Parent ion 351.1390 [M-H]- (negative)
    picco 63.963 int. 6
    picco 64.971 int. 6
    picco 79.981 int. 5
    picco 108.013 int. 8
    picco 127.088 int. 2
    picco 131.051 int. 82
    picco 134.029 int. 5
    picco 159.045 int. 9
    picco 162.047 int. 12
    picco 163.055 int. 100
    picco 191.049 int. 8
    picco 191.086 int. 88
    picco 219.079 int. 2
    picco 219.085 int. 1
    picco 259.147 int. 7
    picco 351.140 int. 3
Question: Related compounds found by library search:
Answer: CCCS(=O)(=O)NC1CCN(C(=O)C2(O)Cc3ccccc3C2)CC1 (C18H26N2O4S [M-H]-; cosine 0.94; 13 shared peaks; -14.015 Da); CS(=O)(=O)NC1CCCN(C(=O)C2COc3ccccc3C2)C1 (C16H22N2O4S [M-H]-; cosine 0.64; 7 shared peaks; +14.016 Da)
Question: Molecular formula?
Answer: C17H24N2O4S
Question: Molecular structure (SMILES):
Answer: N(C1CCN(C(=O)C2(O)Cc3ccccc3C2)CC1)S(=O)(=O)CC
Question: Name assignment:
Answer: N-[1-(2-hydroxy-2,3-dihydro-1H-indene-2-carbonyl)piperidin-4-yl]ethane-1-sulfonamide
Question: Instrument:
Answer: Bruker timsTOF Pro 2
Question: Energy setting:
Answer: 40 eV
Question: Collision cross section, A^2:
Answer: 188.1
